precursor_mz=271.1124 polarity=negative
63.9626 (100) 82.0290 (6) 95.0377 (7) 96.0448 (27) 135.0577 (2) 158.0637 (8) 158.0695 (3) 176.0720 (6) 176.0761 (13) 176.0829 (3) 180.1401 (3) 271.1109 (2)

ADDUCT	[M-H]-
NEUTRAL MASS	272.1195
FORMULA	C12H20N2O3S
PRECURSOR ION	C12H19N2O3S-
RDBE	4
GROUPS	sulfonamide
SMILES	Cc1noc(C)c1S(=O)(=O)NC1CCC(C)CC1
INSTRUMENT	Bruker timsTOF Pro 2
COLLISION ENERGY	40 eV
CCS	161.1
